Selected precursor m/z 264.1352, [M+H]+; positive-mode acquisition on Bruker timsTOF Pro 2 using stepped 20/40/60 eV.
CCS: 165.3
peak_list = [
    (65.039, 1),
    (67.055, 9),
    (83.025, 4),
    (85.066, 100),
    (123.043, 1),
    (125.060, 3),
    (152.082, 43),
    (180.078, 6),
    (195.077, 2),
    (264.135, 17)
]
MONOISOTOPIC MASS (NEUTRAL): 263.1270. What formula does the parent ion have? C13H18N3O3+. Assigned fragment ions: 152.082 C7H10N3O+, 85.066 C5H9O+, 67.055 C5H7+. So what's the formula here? C13H17N3O3. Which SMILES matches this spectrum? CCCc1nc(-c2noc(C3CCCCO3)n2)co1.
